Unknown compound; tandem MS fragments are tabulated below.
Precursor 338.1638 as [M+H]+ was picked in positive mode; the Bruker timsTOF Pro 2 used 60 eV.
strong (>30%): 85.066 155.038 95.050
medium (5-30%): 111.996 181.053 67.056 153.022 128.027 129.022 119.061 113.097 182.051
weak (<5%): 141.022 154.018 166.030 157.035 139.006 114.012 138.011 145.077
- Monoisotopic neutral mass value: 337.1557
- Precursor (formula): C17H25ClN3O2+
- What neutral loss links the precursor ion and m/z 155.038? C10H17NO2
- Formula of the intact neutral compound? C17H24ClN3O2
- Which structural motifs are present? amide, aniline nitrogen, pyridine, piperazine, aryl chloride
- Please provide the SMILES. C1CN(C(=O)C2(OCC)CCCC2)CCN1c1ncccc1Cl
